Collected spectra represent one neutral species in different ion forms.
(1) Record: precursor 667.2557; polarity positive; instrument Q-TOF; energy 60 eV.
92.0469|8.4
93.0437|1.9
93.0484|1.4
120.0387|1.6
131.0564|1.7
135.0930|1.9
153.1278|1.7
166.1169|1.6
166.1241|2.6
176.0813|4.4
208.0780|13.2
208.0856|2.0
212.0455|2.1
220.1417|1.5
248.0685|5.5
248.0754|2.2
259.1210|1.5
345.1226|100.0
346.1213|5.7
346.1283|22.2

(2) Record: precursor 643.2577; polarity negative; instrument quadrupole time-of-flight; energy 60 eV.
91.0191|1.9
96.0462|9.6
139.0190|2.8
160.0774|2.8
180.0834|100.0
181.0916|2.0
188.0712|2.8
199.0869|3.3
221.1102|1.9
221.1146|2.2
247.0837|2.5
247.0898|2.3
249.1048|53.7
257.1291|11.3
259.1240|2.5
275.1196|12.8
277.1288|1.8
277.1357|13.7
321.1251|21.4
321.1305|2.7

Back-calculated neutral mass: 322.1332 from 667.2557 as [2M+Na]+; 322.1325 from 643.2577 as [2M-H]-.
Assigned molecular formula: C16H19FN2O4
Annotate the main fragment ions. from the [2M-H]- precursor, 321.1251 C16H18FN2O4-; 277.1357 C15H18FN2O2-; 275.1196 C15H16FN2O2-; 249.1048 C13H14FN2O2-; 180.0834 C10H11FNO-
Can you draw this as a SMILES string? O=C(O)C1CCCN1C(=O)c1ccc(N2CCOCC2)c(F)c1
